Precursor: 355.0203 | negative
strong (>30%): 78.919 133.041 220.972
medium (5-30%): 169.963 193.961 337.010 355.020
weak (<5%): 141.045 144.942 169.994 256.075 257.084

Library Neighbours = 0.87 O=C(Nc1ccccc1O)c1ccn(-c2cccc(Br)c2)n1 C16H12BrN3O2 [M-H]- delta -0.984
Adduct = [M-H]-
Formula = C16H13BrN4O
Fragments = 220.972 C9H6BrN2-; 133.041 C7H5N2O-; 78.919 Br-
Diagnostic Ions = 78.919 = bromide
Smiles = Cc1ncccc1NC(=O)c1ccc(-n2cc(Br)cn2)cc1
Instrument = Bruker timsTOF Pro 2
Collision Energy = 40 eV
Ccs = 179.1
